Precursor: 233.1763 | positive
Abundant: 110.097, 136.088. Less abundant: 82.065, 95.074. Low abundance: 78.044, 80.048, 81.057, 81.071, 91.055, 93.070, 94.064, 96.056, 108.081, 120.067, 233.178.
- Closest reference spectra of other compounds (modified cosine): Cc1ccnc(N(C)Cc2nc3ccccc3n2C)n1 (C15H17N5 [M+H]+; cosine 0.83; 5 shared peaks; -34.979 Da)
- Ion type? [M+H-CH3OH]+
- Mass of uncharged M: 264.1950
- Possible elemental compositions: C14H24N4O (+0.9 ppm), C12H29N2O2P (-5.4 ppm), C13H28O5 (+5.9 ppm); 6 CHNOPSFCl formulas within 10 ppm
- Neutral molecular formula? C14H24N4O
- Fragmentation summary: 136.088 C7H10N3+; 110.097 C7H12N+; 82.065 C5H8N+
- Tentative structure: COC1(C)CCCN(Cc2nnc3n2CCCC3)C1
- Instrument: Bruker timsTOF Pro 2
- Collision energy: 40 eV
- Collision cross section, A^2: 151.5
